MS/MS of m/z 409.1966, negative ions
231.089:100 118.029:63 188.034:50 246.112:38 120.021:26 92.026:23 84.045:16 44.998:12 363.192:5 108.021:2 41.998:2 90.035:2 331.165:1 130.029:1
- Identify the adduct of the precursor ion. [M+HCOO]-
- Assigned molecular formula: C19H28N2O5
- Calculated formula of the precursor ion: C20H29N2O7-
- Fragment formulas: 363.192 C19H27N2O5-; 246.112 C14H16NO3-; 188.034 C10H6NO3-; 120.021 C7H4O2-; 118.029 C7H4NO-; 92.026 C6H4O-; 84.045 C4H6NO-; 44.998 CHO2-
- Propose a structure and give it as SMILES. COC(=O)CCCNC(=O)C(CC(C)C)NC(=O)c1ccc(OC)cc1
- Instrument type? Orbitrap ID-X, MSn scans merged into one pseudo-MS2
- Which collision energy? merged NCE 15/20/40/60
